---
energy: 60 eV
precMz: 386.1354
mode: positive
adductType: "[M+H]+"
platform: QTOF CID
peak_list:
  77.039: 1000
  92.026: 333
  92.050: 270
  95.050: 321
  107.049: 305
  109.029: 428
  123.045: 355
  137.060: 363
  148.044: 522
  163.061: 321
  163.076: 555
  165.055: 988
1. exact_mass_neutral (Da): 385.1274
2. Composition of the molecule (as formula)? C19H19N3O6
3. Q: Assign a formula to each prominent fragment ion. 165.055 C9H9O3+; 109.029 C6H5O2+; 77.039 C6H5+
4. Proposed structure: COc1ccc(OCC(=O)Nc2nonc2-c2ccc(OC)c(OC)c2)cc1
